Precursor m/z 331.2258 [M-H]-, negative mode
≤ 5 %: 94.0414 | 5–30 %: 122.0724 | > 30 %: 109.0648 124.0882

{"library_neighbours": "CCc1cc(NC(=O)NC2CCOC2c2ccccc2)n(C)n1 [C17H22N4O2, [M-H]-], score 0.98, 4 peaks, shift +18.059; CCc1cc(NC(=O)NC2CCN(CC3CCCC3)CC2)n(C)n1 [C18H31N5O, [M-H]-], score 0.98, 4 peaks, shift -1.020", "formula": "C17H28N6O", "groups": "urea, pyrazole", "smiles": "CCc1cc(NC(=O)NC(C)c2cn(C(C)(C)C)nc2C)n(C)n1", "name": "1-[1-(1-tert-butyl-3-methyl-1H-pyrazol-4-yl)ethyl]-3-(3-ethyl-1-methyl-1H-pyrazol-5-yl)urea", "instrument": "Bruker timsTOF Pro 2", "collision_energy": "40 eV", "ccs": "195.8"}
